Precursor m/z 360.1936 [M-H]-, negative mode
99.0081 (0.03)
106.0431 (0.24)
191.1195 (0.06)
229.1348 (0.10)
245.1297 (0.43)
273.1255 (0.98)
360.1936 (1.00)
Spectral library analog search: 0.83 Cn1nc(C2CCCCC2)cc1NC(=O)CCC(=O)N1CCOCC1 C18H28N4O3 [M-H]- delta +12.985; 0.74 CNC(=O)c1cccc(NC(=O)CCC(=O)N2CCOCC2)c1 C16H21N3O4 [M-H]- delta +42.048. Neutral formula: C19H27N3O4. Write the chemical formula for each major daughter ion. 273.1255 C15H17N2O3-, 245.1297 C14H17N2O2-, 229.1348 C14H17N2O-, 191.1195 C11H15N2O-. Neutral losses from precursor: C4H9NO (morpholine) to 273.1255. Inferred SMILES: O=C(CCC(=O)N1CCN(Cc2cccc(O)c2)CC1)N1CCOCC1. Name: 1-{4-[(3-hydroxyphenyl)methyl]piperazin-1-yl}-4-(morpholin-4-yl)butane-1,4-dione. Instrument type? Bruker timsTOF Pro 2. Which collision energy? stepped 20/40/60 eV. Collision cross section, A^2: 184.1.
